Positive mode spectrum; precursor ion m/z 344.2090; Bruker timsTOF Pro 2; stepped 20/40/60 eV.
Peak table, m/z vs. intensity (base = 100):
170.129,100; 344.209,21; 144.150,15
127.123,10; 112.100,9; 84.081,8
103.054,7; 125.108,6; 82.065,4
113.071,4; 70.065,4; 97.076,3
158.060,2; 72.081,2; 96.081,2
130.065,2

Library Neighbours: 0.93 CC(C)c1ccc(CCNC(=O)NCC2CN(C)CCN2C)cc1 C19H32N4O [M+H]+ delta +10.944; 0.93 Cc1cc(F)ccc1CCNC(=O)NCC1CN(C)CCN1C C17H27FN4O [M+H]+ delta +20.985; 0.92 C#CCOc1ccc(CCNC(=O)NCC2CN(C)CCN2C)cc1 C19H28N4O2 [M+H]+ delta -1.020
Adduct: [M+H]+
Neutral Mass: 343.2008
Candidate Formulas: C13H28F3N5S (-0.1 ppm), C18H25N5O2 (+2.6 ppm), C15H29ClF3N3 (+4.4 ppm), C10H30ClN9S (-4.7 ppm); 28 CHNOPSFCl formulas within 10 ppm
Formula: C18H25N5O2
Name: 1-[(1,4-dimethylpiperazin-2-yl)methyl]-3-[(2-phenyl-1,3-oxazol-4-yl)methyl]urea
Smiles: N1(C)CCN(C)C(CNC(=O)NCc2coc(-c3ccccc3)n2)C1
